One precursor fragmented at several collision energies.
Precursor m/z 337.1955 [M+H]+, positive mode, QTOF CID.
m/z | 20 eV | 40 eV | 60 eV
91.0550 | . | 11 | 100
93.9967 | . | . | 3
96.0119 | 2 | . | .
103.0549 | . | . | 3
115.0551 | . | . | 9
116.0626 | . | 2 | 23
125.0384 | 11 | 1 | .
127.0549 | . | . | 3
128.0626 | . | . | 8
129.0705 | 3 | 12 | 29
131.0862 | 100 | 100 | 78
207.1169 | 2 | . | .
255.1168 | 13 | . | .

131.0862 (C10H11+) rules the low-energy spectrum, and 91.0550 (C7H7+) rules the high-energy one.
1. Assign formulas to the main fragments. 255.1168 C12H19N2O2S+, 131.0862 C10H11+, 129.0705 C10H9+, 125.0384 C10H5+, 116.0626 C9H8+, 91.0550 C7H7+
2. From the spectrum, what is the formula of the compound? C18H28N2O2S
3. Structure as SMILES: CN(C1CCCCC1)S(=O)(=O)N(C)C1CCc2ccccc2C1
